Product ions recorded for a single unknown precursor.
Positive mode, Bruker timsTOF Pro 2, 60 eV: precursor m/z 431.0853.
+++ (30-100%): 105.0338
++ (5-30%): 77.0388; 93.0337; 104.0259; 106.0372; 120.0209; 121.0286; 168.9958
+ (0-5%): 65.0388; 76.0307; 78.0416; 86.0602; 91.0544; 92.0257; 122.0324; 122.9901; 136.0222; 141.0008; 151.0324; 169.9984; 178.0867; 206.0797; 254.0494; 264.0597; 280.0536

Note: [M+H]+ assumed; M = 431.0853 - 1.0073 = 430.0780 Da.
Of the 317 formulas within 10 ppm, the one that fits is C19H18N4O4S2 (+2.5 ppm, RDBE 13).
Subformula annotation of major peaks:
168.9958 C7H5O3S+, loss of C12H14N4OS
105.0338 C7H5O+, loss of C12H14N4O3S2; benzoyl
77.0388 C6H5+, loss of C13H14N4O4S2; phenyl
Note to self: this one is C1COCCN1S(=O)(=O)c1cccc(C(=O)Nc2nc(-c3ccccn3)cs2)c1, C19H18N4O4S2.
